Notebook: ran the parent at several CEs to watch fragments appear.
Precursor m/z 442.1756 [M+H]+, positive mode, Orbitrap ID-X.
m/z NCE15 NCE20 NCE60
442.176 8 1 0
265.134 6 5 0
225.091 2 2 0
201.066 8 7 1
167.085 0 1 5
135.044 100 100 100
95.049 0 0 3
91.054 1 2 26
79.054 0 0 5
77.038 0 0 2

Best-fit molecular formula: C26H23N3O4. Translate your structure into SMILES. O=C(NCc1ccc2c(c1)OCO2)c1cn(Cc2ccccc2)nc1OCc1ccccc1.
